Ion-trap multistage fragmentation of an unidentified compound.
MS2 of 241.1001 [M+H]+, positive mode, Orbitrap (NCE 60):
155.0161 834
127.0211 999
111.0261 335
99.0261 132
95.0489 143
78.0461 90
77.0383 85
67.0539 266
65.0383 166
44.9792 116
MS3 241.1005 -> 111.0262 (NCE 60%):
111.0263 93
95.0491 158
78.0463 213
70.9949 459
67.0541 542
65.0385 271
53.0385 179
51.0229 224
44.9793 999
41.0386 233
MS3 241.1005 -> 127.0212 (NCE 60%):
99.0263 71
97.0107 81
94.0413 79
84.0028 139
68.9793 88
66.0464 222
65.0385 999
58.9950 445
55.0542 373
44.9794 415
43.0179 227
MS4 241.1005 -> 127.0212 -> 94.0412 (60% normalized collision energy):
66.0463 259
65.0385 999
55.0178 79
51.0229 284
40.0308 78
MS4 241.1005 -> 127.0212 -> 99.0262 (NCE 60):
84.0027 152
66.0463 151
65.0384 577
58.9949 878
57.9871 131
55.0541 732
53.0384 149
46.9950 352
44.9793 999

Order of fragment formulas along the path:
C11H17N2O2S+ -(C5H10N2O2)-> C6H7S+
C11H17N2O2S+ -(C5H10N2O)-> C6H7OS+ -(HS)-> C6H6O+
C11H17N2O2S+ -(C5H10N2O)-> C6H7OS+ -(CO)-> C5H7S+
{"formula": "C11H16N2O2S", "smiles": "Cc1cc(C(=O)O)sc1CN1CCNCC1"}
